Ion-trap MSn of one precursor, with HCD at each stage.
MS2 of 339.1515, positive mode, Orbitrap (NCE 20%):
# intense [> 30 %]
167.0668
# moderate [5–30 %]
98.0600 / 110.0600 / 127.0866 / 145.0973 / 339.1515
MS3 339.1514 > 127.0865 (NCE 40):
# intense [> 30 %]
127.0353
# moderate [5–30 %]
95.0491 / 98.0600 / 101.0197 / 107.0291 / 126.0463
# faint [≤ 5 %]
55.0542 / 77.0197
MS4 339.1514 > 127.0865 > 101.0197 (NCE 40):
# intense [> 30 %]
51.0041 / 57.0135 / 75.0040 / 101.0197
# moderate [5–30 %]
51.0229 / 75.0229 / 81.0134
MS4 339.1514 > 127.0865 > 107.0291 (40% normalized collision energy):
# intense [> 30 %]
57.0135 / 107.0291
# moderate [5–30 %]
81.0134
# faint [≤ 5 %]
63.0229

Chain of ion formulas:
C17H21F2N2O3+ -(C11H10F2O2)-> C6H11N2O+
Which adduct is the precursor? [M+H]+. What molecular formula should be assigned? C17H20F2N2O3. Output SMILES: NC(=O)C1(O)CCN(C(=O)C2(c3ccc(F)cc3F)CCC2)CC1.
